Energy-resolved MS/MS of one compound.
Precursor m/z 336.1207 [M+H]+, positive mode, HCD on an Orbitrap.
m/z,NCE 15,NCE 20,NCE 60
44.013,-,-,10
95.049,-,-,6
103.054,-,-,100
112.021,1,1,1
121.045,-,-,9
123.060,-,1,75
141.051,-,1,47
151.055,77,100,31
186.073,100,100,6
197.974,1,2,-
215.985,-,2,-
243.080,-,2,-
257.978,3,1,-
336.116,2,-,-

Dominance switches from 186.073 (C9H10F2NO+) to 103.054 (C8H7+) across the collision energy range.
Q: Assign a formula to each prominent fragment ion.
186.073 C9H10F2NO+, 151.055 C9H8FO+, 141.051 C8H7F2+, 123.060 C8H8F+, 103.054 C8H7+, 44.013 CH2NO+
Give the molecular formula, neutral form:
C18H16F3NO2
Give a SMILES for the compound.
c1(F)cccc(F)c1C(C)C(=O)NC1CCOc2c(F)cccc21
